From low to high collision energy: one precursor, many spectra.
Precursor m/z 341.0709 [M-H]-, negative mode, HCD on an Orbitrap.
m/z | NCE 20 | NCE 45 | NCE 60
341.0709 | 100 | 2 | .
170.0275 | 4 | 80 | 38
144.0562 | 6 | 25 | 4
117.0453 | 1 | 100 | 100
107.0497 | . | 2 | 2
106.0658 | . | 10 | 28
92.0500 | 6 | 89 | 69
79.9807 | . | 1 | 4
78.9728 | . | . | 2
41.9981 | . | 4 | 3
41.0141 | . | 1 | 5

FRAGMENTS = 170.0275 C7H8NO2S-; 144.0562 C8H6N3-
FORMULA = C16H14N4O3S
SMILES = c1(S(=O)(=O)NC(=O)c2cnn(-c3ccccc3)n2)ccc(C)cc1
